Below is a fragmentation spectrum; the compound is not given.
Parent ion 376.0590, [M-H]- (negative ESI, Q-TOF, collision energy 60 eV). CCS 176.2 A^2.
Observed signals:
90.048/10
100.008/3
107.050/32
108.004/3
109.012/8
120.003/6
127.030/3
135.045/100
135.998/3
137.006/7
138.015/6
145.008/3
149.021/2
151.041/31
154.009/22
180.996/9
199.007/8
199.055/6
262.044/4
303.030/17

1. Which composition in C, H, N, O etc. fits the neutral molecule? C14H14F3N3O4S
2. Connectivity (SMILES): CCn1ncc(NS(=O)(=O)c2ccc(C(=O)O)cc2C)c1C(F)(F)F
